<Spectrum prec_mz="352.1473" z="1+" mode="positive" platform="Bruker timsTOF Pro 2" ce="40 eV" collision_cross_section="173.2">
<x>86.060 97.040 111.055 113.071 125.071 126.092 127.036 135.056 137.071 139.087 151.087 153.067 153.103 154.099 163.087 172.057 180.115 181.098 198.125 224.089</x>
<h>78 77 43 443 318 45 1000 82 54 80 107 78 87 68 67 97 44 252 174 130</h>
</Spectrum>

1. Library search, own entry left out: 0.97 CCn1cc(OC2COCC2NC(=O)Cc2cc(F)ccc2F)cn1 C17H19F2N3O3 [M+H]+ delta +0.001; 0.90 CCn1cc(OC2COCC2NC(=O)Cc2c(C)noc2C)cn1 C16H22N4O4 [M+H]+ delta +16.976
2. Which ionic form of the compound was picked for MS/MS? [M+H]+
3. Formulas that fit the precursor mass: C17H19F2N3O3 (+1.6 ppm), C21H22NO2P (+3.4 ppm), C13H25ClF3NO4 (-6.8 ppm), C22H19F2NO (-9.8 ppm); 66 CHNOPSFCl formulas within 10 ppm
4. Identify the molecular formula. C17H19F2N3O3
5. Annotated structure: CCn1cc(OC2COCC2NC(=O)Cc2cccc(F)c2F)cn1
